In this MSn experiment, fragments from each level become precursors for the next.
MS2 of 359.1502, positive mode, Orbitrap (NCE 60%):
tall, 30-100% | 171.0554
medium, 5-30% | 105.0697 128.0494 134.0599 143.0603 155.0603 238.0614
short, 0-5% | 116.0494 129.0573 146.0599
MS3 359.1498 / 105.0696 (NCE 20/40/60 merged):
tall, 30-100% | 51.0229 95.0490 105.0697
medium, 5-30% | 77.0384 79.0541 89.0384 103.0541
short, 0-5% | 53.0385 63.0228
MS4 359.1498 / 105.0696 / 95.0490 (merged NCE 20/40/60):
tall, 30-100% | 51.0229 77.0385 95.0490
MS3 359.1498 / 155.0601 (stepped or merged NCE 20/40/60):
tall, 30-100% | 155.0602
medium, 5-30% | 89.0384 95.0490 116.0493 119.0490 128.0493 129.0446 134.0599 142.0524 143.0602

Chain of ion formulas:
C21H19N4O2+, minus C13H10N4O2 gives C8H9+
{"adduct": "[M+H]+", "formula": "C21H18N4O2", "smiles": "O=C(Cc1nnc(-c2ccc3ncccc3c2)o1)NCCc1ccccc1"}
